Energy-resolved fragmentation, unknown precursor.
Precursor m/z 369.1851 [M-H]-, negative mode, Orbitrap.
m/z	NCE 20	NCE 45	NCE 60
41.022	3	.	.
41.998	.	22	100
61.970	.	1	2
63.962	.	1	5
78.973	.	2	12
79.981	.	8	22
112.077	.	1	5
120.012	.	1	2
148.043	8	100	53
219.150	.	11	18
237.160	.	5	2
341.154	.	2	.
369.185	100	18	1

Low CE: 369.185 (C18H29N2O4S-) most intense. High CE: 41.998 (CNO-) most intense.
- Fragment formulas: 219.150 C13H19N2O-, 148.043 C5H10NO2S-, 79.981 H2NO2S-, 78.973 HNO2S-, 41.998 CNO-
- Elemental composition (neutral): C18H30N2O4S
- Canonical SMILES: O=C(NC1CCC(C(=O)NS(=O)(=O)CC2CCC2)CC1)C1CCCC1
- Compound: N-cyclobutylmethanesulfonyl-4-cyclopentaneamidocyclohexane-1-carboxamide
